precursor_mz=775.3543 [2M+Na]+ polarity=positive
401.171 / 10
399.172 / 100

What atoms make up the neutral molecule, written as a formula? C20H28N2O3S. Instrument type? Bruker timsTOF Pro 2. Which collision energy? 40 eV. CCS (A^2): 273.2.
